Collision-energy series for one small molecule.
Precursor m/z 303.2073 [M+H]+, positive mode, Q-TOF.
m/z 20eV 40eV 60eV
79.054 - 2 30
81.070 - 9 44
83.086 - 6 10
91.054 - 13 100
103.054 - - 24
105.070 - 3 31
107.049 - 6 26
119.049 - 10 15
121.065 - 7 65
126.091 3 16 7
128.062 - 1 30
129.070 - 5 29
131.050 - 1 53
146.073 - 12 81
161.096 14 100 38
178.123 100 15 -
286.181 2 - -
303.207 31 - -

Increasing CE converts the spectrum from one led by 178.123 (C11H16NO+) to one led by 91.054 (C7H7+).
Fragments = 178.123 C11H16NO+; 161.096 C11H13O+; 146.073 C10H10O+; 131.050 C9H7O+; 129.070 C10H9+; 128.062 C10H8+; 126.091 C7H12NO+; 121.065 C8H9O+
Formula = C18H26N2O2
Smiles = C1CCN(C(=O)C2CCCC(N)C2)C1c1ccccc1OC
